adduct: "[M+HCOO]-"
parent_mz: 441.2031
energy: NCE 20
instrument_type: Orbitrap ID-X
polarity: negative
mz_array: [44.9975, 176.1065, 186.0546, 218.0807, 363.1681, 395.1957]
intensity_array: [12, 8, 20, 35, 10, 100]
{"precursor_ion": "C24H29N2O6-", "formula": "C23H28N2O4", "rdbe": "11", "name": "methyl N-((4-tert-butylphenyl)carbonyl)phenylalanylglycinate", "smiles": "COC(=O)CNC(=O)C(Cc1ccccc1)NC(=O)c1ccc(C(C)(C)C)cc1"}
